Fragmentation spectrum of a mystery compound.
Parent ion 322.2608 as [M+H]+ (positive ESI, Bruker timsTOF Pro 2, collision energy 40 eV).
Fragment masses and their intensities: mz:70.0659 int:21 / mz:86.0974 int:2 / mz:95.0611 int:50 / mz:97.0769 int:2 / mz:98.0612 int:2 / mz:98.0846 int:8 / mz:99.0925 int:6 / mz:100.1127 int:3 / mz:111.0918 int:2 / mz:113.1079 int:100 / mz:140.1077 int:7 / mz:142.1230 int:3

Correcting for [M+H]+, the parent compound comes out at 322.2608 - 1.0073 = 321.2535 Da.
There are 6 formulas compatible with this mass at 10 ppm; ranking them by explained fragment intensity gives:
C17H31N5O +2.1 ppm, 100%
C14H32FN5O2 -1.5 ppm, 94%
C15H36N3O2P -3.1 ppm, 69%
C14H35N5OS -8.4 ppm, 69%
Formula C17H31N5O matches the most product ion signal (+2.1 ppm, 5 rings plus double bonds).
Annotated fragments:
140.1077 C8H14NO+, loss of C9H18N4
113.1079 C6H13N2+, loss of C11H19N3O
99.0925 C5H11N2+, loss of C12H21N3O
98.0846 C5H10N2+, loss of C12H22N3O
95.0611 C5H7N2+, loss of C12H25N3O
70.0659 C4H8N+, loss of C13H24N4O
Product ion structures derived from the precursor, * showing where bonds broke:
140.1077 *CC1CN(C(C)C)CCO1
113.1079 *CN1CCN(C*)CC1
95.0611 *Cc1nccn1C
The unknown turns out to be 2-({4-[(1-methyl-1H-imidazol-2-yl)methyl]piperazin-1-yl}methyl)-4-(propan-2-yl)morpholine; its formula is C17H31N5O and its SMILES is CC(C)N1CCOC(CN2CCN(Cc3nccn3C)CC2)C1.
